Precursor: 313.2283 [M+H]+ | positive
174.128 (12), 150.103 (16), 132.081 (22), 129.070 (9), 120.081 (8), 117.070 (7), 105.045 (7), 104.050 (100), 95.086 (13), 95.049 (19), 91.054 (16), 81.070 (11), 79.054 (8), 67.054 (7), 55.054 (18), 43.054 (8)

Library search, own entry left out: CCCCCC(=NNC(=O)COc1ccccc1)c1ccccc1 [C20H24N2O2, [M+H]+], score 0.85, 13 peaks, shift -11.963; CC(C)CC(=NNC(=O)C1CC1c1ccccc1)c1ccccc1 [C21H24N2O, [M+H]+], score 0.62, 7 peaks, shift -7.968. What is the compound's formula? C20H28N2O. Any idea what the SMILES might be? CCCCCC(=NNC(=O)C1C2CCCCC21)c1ccccc1. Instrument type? Orbitrap ID-X. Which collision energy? 60% (normalized).
